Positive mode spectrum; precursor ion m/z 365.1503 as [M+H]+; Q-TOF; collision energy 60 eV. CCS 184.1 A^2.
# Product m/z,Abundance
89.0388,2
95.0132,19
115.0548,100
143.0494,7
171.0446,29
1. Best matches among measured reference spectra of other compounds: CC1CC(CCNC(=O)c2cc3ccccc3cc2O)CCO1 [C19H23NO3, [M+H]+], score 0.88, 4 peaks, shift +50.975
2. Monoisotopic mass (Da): 364.1423
3. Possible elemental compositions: C21H20N2O4 (+2.0 ppm), C19H25FN2S2 (-3.6 ppm), C22H21FN2S (+5.7 ppm), C9H26FN6O4PS (-7.6 ppm); 97 CHNOPSFCl formulas within 10 ppm
4. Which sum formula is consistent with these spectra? C21H20N2O4
5. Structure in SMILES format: O=C(NC1CCN(C(=O)c2ccco2)CC1)c1cc2ccccc2cc1O
